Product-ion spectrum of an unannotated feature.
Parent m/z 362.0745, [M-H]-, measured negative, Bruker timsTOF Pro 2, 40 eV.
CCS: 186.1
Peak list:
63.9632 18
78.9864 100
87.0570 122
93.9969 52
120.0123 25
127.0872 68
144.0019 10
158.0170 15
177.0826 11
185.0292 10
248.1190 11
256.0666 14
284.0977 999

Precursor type [M-H]-; M(neutral) = 362.0745 + 1.0073 = 363.0818 Da.
115 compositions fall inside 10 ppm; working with C14H19ClFN3O3S (-0.5 ppm; RDBE 6).
Assigned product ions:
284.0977 C13H16ClFN3O-, loss of CH2O2S
127.0872 C6H11N2O-, loss of C8H7ClFNO2S
93.9969 CH4NO2S-, loss of C13H14ClFN2O
87.0570 C3H7N2O-, loss of C11H11ClFNO2S
78.9864 CH3O2S-, loss of C13H15ClFN3O
Q: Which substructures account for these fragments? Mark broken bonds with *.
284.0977 *NC(C)C(=O)NC1CCN(c2ccc(F)c(Cl)c2)C1
93.9969 *NS(C)(=O)=O
87.0570 *NC(=O)C(C)N*
78.9864 *S(C)(=O)=O
Compound: N-[1-(3-chloro-4-fluorophenyl)pyrrolidin-3-yl]-2-methanesulfonamidopropanamide. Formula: C14H19ClFN3O3S. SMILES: CC(NS(C)(=O)=O)C(=O)NC1CCN(c2ccc(F)c(Cl)c2)C1.
